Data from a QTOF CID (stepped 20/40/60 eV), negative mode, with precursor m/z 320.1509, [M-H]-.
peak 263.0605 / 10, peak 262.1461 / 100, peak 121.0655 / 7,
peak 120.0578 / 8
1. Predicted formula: C17H23NO5
2. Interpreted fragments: 262.1461 C15H20NO3-, 121.0655 C8H9O-, 120.0578 C8H8O-
3. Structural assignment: Cc1cc(C(=O)N2CCOCCC2C)cc(C)c1OCC(=O)O
